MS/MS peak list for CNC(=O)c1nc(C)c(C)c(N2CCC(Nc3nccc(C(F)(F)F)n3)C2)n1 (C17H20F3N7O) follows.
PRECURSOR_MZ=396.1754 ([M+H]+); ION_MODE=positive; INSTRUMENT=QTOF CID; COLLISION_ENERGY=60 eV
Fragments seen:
93.045 3
122.072 3
134.074 7
146.072 3
147.017 8
147.093 3
157.076 4
168.038 7
174.028 4
174.103 7
175.100 6
176.044 8
185.084 4
187.048 4
188.043 100
199.048 4
201.052 9
214.060 4
216.075 54
309.109 6
